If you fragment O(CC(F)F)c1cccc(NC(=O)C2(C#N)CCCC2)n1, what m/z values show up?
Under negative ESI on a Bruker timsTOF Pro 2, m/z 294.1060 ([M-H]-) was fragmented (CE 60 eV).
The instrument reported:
66.0351; 12 / 92.0507; 100 / 94.0662; 34 / 105.0466; 3 / 129.0319; 9 / 130.0412; 9 / 158.0350; 7
